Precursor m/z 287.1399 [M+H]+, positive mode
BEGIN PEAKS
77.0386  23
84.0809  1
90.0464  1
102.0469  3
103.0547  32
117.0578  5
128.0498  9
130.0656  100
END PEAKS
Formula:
C16H18N2O3
Top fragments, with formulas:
130.0656 C9H8N+; 128.0498 C9H6N+; 117.0578 C8H7N+; 77.0386 C6H5+
Which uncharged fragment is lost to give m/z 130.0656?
C7H11NO3
Please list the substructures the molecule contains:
carboxylic acid, amide, benzene ring, indole, piperidine
SMILES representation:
O=C(O)C1CCCN(C(=O)Cn2ccc3ccccc32)C1
Identify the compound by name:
1-[2-(1H-indol-1-yl)acetyl]piperidine-3-carboxylic acid
Which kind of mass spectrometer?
Bruker timsTOF Pro 2
Energy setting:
60 eV
CCS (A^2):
164.4
